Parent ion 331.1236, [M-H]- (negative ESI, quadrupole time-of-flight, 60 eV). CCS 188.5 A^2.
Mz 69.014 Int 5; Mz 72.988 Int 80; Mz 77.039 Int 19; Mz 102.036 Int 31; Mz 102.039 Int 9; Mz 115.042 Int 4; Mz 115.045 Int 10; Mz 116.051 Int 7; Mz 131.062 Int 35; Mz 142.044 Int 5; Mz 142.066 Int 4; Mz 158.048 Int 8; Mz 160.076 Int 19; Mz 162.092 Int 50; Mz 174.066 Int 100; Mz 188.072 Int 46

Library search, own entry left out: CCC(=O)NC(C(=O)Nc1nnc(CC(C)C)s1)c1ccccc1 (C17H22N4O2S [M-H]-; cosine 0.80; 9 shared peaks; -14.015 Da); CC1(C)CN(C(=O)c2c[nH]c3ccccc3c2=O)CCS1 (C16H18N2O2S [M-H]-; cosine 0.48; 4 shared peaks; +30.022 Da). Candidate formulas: C8H22ClFN8OS (-0.3 ppm), C16H20N4O2S (+0.5 ppm), C11H21ClN8S (+3.1 ppm); 63 CHNOPSFCl formulas within 10 ppm. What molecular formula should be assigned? C16H20N4O2S. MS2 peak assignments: 188.072 C11H10NO2-; 162.092 C10H12NO-; 160.076 C10H10NO-; 158.048 C9H6N2O-; 131.062 C8H7N2-; 116.051 C8H6N-; 102.036 C7H4N-; 77.039 C6H5-. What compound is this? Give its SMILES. CCC(=O)NC(C(=O)Nc1nnc(C(C)C)s1)c1ccccc1.
